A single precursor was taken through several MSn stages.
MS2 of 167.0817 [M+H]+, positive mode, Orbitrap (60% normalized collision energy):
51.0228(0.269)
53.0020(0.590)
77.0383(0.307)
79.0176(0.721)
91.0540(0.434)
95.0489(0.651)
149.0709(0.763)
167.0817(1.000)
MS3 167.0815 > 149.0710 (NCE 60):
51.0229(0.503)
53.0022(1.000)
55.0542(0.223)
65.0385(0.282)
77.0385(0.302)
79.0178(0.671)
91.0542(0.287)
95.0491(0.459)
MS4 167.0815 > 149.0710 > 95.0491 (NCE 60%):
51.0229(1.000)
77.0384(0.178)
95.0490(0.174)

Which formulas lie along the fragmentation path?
C8H11N2O2+ -(H2O)-> C8H9N2O+ -(C2H2N2)-> C6H7O+
FORMULA: C8H10N2O2
SMILES: O=C(O)c1cc2n(n1)CCCC2
